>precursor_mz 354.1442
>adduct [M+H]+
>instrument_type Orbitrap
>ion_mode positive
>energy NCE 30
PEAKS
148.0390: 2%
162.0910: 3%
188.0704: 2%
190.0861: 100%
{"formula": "C19H19N3O4", "smiles": "COc1cccc(N2CC(NC(=O)c3cccc(C(N)=O)c3)CC2=O)c1"}
